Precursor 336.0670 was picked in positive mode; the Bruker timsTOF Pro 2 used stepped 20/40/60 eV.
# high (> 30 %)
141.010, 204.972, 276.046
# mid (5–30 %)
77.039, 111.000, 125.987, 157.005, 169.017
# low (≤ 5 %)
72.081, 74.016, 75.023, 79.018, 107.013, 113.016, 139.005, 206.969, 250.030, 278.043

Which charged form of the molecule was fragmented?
[M+H]+
Neutral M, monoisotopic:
335.0594
What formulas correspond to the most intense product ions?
276.046 C11H15ClNO3S+; 204.972 C7H6ClO3S+; 141.010 C7H6ClO+; 111.000 C6H4Cl+; 77.039 C6H5+
Calculated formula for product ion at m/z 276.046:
C11H15ClNO3S+
Which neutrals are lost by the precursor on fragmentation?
C2H4O2 (acetic acid) to 276.046
Which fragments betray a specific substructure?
77.039 = phenyl
Empirical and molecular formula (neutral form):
C13H18ClNO5S
In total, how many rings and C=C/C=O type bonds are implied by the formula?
5
Present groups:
carboxylic acid; methoxy; sulfonamide; benzene ring; aryl chloride
Proper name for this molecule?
3-(N-ethyl-3-chloro-4-methoxybenzenesulfonamido)butanoic acid
Suggested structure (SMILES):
CCN(C(C)CC(=O)O)S(=O)(=O)c1ccc(OC)c(Cl)c1
